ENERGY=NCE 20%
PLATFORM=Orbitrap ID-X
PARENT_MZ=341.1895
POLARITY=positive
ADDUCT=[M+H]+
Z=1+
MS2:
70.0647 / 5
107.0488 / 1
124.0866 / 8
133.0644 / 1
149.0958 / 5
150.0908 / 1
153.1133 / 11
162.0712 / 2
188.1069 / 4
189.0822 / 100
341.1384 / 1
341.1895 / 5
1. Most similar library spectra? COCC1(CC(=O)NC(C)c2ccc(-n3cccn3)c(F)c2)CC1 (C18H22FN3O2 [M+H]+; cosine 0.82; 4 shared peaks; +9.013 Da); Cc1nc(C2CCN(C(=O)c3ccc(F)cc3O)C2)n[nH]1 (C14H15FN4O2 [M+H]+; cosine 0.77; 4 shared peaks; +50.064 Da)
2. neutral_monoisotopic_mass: 340.1812
3. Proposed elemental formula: C18H21FN6
4. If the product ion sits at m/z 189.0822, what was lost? C7H12N4
5. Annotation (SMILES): CCn1nc(C)c(CN2CCc3[nH]cnc3C2c2ccc(F)cc2)n1
